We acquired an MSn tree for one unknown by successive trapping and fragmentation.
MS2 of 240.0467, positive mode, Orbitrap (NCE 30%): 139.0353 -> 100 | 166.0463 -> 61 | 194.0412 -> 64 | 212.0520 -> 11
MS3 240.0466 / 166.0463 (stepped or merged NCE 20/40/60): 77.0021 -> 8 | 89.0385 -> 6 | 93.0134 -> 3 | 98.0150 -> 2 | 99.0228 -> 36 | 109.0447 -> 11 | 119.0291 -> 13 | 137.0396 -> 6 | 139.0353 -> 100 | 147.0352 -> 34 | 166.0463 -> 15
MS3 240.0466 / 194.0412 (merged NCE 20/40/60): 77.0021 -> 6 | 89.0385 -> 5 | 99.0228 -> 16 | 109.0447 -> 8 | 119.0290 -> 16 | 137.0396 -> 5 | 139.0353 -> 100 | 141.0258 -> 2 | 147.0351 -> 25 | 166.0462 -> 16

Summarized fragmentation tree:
C11H8F2NO3+, minus C2H2O3 gives C9H6F2N+
C11H8F2NO3+, minus CH2O2 gives C10H6F2NO+
Give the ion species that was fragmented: [M+H]+. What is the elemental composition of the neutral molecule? C11H7F2NO3. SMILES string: O=C(O)Cc1coc(-c2ccc(F)c(F)c2)n1.
